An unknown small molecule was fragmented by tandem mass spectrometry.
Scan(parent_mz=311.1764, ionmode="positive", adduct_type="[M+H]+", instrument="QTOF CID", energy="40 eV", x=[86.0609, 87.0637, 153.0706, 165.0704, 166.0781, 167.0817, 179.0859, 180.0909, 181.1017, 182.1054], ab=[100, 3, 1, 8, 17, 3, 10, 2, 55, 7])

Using [M+H]+, the arithmetic 311.1764 - 1.0073 gives 310.1691 Da for M.
We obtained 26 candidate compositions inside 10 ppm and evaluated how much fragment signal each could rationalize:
C10H24FN6O2P +2.9 ppm, 39%
C19H22N2O2 +3.2 ppm, 49%
C9H20F2N8O2 +4.5 ppm, 35%
C12H19FN8O +8.2 ppm, 44%
C24H22 -9.8 ppm, 44%
The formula C19H22N2O2 best accounts for the observed fragments, at +3.2 ppm and RDBE 10.
Candidate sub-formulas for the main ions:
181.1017 C14H13+, loss of C5H10N2O2
179.0859 C14H11+, loss of C5H12N2O2
166.0781 C13H10+, loss of C6H13N2O2
165.0704 C13H9+, loss of C6H14N2O2
86.0609 C4H8NO+, loss of C15H15NO
Each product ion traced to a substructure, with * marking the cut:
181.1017 *CCc1ccc(-c2ccccc2)cc1
179.0859 *CCc1ccc(-c2ccccc2)cc1
166.0781 *Cc1ccc(-c2ccccc2)cc1
165.0704 *Cc1ccc(-c2ccccc2)cc1
The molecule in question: N-(2-{[1,1'-biphenyl]-4-yl}ethyl)morpholine-3-carboxamide (C19H22N2O2), SMILES O=C(NCCc1ccc(-c2ccccc2)cc1)C1COCCN1.
